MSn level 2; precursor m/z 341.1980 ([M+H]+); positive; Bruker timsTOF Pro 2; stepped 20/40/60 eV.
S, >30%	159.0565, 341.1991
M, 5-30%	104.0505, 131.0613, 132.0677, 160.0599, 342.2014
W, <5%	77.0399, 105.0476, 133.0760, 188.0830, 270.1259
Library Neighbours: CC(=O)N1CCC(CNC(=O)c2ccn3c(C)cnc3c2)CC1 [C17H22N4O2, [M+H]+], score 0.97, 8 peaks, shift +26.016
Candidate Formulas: C19H24N4O2 (+2.3 ppm), C16H25F5N2 (-9.0 ppm), C17H23F3N4 (+9.5 ppm); 37 CHNOPSFCl formulas within 10 ppm
Formula: C19H24N4O2
Precursor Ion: C19H25N4O2+
Fragments: 159.0565 C9H7N2O+; 131.0613 C8H7N2+; 104.0505 C7H6N+
Smiles: Cc1cn2ccc(C(=O)N3CCCC(C(=O)NCC4CC4)C3)cc2n1
